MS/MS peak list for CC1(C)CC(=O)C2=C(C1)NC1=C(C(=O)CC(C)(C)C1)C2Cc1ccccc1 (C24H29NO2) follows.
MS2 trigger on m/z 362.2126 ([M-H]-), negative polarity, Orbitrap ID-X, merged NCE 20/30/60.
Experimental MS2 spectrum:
270.148 100 C17H20NO2-
91.054 53 C7H7-
362.211 41 C24H28NO2-
252.137 7 C17H18NO-
254.117 5 C16H16NO2-
188.106 3 C12H14NO-
228.138 3 C15H18NO-
